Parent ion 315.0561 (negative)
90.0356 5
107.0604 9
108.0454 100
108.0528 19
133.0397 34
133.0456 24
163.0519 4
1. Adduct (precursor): [M-H]-
2. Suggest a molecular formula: C14H12N4O3S
3. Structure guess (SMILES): Cc1ccc(C(=O)NCc2nc(-c3ccsc3)no2)c(=O)[nH]1
4. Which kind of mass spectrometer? Bruker timsTOF Pro 2
5. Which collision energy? 60 eV
6. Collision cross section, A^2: 179.2
